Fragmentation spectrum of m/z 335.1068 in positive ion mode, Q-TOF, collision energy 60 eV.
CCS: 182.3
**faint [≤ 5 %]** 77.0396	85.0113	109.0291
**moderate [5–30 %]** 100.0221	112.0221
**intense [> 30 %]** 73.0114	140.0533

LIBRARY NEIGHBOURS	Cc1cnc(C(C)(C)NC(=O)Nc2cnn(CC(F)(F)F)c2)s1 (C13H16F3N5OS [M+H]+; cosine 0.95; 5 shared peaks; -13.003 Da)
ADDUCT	[M+H]+
CANDIDATE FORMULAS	C14H12F2N6O2 (+1.6 ppm), C16H18N2O4S (+2.4 ppm), C8H14F4N6O4 (-5.2 ppm), C9H18F3N4O4P (-6.7 ppm), C12H11F5N6 (+8.9 ppm); 89 CHNOPSFCl formulas within 10 ppm
FORMULA	C16H18N2O4S
FRAGMENTS	140.0533 C7H10NS+; 100.0221 C4H6NS+
SMILES	Cc1cnc(C(C)(C)NC(=O)c2cccc(OCC(=O)O)c2)s1
